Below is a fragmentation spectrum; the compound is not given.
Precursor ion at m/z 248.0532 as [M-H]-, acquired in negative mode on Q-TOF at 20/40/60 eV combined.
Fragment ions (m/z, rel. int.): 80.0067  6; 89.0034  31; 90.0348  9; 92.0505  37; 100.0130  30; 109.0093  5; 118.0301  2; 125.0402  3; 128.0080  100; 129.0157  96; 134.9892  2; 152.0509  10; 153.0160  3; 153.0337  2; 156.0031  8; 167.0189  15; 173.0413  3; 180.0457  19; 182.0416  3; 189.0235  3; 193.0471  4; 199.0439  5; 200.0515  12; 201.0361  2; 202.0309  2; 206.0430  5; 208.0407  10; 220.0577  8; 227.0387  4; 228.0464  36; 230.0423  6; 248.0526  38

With [M-H]- as the ion type, we get M = 248.0532 + 1.0073 = 249.0605.
22 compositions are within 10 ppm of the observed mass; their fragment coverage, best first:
C13H9F2NO2 +1.4 ppm, 95%
C5H11ClF3N5O +0.2 ppm, 92%
C6H6F3N7O +7.6 ppm, 74%
C10H10F3NO3 -3.2 ppm, 72%
C8H10ClF2N5 +4.8 ppm, 65%
Looks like C13H9F2NO2 is the answer: fragments fit, +1.4 ppm, RDBE 9.
Fragment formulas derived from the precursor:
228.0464 C13H7FNO2-, loss of hydrogen fluoride (FH)
200.0515 C12H7FNO-, loss of CHFO
180.0457 C12H6NO-, loss of CH2F2O
167.0189 C8H3F2NO-, loss of C5H5O
129.0157 C6H3F2O-, loss of C7H5NO
128.0080 C6H2F2O-, loss of C7H6NO
100.0130 C5H2F2-, loss of C8H6NO2
92.0505 C6H6N-, loss of C7H2F2O2
89.0034 C6HO-, loss of C7H7F2NO
Structure: c1c(F)cc(O)c(C(=O)N(CC#C)CC#C)c1F (C13H9F2NO2).
